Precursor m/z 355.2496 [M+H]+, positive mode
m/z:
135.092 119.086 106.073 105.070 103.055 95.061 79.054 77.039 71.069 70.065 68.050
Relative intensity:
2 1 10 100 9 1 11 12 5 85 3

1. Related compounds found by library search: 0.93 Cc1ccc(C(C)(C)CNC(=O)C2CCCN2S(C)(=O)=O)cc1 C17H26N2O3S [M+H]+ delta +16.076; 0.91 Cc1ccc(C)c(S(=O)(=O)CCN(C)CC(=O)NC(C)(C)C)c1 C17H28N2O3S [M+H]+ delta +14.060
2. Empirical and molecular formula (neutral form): C21H30N4O
3. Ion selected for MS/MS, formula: C21H31N4O+
4. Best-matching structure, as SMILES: Cc1ccccc1C(CC(C)C)NC(=O)N1CCCC1c1cnn(C)c1
5. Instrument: Bruker timsTOF Pro 2
6. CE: 60 eV
7. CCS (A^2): 185.8
